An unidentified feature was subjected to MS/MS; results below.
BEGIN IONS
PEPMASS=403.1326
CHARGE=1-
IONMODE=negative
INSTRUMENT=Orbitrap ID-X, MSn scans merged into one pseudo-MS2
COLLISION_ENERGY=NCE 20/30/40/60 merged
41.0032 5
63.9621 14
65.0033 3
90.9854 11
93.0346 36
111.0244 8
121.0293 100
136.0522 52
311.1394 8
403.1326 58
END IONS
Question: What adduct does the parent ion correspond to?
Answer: [M-H]-
Question: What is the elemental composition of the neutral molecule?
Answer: C20H24N2O5S
Question: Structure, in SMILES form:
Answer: c1c(CC(=O)Nc2cc(N3CCCS3(=O)=O)ccc2C)ccc(OC)c1OC
